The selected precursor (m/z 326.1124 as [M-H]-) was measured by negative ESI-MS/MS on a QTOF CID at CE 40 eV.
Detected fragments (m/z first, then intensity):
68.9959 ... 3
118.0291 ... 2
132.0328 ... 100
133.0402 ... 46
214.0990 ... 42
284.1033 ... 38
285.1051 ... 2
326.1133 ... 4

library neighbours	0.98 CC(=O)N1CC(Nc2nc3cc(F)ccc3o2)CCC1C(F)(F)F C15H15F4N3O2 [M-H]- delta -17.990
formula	C15H16F3N3O2
precursor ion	C15H15F3N3O2-
rdbe	8
smiles	C(F)(F)(F)C1CCC(Nc2nc3ccccc3o2)CN1C(C)=O
name	1-{5-[(1,3-benzoxazol-2-yl)amino]-2-(trifluoromethyl)piperidin-1-yl}ethan-1-one
